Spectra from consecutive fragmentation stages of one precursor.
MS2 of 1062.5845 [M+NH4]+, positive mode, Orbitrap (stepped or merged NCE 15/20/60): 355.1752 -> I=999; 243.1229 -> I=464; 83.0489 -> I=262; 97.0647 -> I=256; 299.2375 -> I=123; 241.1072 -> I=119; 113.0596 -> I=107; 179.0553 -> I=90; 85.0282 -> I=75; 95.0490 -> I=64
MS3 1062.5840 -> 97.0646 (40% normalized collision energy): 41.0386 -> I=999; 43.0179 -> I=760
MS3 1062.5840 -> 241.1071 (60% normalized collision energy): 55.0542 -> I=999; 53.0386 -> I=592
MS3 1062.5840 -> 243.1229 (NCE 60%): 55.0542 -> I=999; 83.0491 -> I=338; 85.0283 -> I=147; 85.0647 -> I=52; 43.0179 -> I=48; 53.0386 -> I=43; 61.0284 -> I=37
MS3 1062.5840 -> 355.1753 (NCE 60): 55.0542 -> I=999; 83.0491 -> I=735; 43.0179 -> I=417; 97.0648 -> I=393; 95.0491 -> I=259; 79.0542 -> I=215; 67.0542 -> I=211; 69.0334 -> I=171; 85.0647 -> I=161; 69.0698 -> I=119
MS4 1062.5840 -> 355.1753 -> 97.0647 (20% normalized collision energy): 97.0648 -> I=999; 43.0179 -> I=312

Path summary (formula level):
C52H88NO21+ -(C46H79NO20)-> C6H9O+
C52H88NO21+ -(C40H71NO16)-> C12H17O5+
C52H88NO21+ -(C40H69NO16)-> C12H19O5+
C52H88NO21+ -(C34H61NO14)-> C18H27O7+ -(C12H18O6)-> C6H9O+
Which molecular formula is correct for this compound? C52H84O21
Which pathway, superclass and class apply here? Terpenoids / Steroids / Pregnane steroids
Best-matching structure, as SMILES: CC=C(C)C(=O)OC1C(C)OC(OC2C(C)OC(OC3CCC4(C)C(=CCC5C4CCC4(C)C(C(C)OC6OC(COC7OC(CO)C(O)C(O)C7O)C(O)C(O)C6O)CCC54O)C3)CC2OC)C(O)C1OC
Compound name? Hoodigoside O
Has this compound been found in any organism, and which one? Hoodia gordonii, Hoodia ruschii, among others
